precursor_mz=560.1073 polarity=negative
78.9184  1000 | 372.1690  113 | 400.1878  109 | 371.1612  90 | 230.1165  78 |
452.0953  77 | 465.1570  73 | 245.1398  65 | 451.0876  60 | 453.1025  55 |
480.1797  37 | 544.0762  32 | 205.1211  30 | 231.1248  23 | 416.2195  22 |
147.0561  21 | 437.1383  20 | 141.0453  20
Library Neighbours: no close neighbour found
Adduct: [M-H]-
Formula: C23H28BrN7O3S
Diagnostic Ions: 78.9184 = bromide
Groups: methoxy, tertiary amine, aniline nitrogen, sulfonamide, benzene ring, piperazine, pyrimidine
Smiles: CNS(=O)(=O)c1ccccc1Nc1nc(Nc2ccc(N3CCN(C)CC3)cc2OC)ncc1Br
Name: ALK inhibitor 1
Instrument: Orbitrap ID-X
Collision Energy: NCE 45
